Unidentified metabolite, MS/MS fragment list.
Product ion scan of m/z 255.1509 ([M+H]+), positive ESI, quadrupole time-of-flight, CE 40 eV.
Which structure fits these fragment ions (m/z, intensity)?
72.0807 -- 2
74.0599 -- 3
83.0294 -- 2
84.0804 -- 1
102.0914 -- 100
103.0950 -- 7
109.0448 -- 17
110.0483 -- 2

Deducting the [M+H]+ adduct from the precursor gives 255.1509 - 1.0073 = 254.1436 Da.
formula_candidates=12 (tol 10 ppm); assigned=C13H19FN2O2; error=+2.2 ppm; rdbe=5
Which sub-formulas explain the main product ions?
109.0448 C7H6F+, loss of C6H14N2O2; fluorobenzyl
102.0914 C5H12NO+, loss of C8H8FNO
74.0599 C3H8NO+, loss of C10H12FNO
Interpreted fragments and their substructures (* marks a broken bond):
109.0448 *Cc1ccc(F)cc1
102.0914 *CN(CC)CCO
The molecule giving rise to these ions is CCN(CCO)CC(=O)NCc1ccc(F)cc1 (C13H19FN2O2).
